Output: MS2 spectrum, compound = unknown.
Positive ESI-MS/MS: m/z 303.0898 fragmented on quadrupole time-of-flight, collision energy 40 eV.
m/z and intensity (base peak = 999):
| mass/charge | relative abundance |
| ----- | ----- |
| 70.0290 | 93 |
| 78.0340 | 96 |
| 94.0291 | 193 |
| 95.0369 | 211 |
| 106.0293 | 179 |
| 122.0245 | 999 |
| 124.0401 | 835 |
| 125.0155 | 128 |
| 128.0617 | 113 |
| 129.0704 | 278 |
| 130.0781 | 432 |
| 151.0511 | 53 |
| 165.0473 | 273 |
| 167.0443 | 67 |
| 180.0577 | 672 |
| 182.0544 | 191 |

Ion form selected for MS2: [M+H]+. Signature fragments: 125.0155 = chlorobenzyl. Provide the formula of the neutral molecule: C16H15ClN2O2. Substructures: amide; phenol; benzene ring; pyridine; pyrrolidine; aryl chloride. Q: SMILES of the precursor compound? O=C(c1ccc(O)nc1)N1CCCC1c1ccc(Cl)cc1.
